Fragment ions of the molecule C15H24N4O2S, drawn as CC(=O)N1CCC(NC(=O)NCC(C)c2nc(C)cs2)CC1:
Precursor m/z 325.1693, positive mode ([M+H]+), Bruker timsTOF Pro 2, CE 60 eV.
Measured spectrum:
tall at m/z 126.0382,127.0455,128.0537,140.0535.
medium at m/z 73.0118,84.0818,100.0222,112.0223,113.0301,183.0599.
Collision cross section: 177.3
